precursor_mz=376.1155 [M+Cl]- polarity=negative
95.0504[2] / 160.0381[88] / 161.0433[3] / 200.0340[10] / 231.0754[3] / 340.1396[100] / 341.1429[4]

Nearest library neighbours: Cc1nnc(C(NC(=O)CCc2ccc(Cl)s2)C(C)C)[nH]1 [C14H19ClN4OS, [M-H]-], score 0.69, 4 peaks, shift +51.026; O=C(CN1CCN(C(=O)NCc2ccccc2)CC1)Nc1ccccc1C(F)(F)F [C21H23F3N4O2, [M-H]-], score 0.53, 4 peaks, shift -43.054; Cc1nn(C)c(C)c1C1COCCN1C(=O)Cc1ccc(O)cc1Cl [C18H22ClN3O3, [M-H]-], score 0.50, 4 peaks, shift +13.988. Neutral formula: C15H18F3N5O. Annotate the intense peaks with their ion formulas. 340.1396 C15H17F3N5O-, 231.0754 C10H10F3N2O-, 160.0381 C7H5F3N-. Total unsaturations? 8. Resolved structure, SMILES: Cc1nnc(CN(C)CC(=O)Nc2cccc(C(F)(F)F)c2)n1C. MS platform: Bruker timsTOF Pro 2. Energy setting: stepped 20/40/60 eV. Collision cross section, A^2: 263.0.
